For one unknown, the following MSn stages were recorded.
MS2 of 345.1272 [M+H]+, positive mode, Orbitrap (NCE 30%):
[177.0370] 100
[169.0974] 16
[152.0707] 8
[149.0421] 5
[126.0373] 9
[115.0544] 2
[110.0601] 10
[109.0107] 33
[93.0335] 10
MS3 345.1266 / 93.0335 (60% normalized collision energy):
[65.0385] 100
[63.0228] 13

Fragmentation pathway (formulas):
C18H21N2O3S+, minus C12H16N2O2S gives C6H5O+
- Give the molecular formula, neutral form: C18H20N2O3S
- Give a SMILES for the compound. Cc1noc(C)c1CCC(=O)NCC(c1ccsc1)c1ccco1
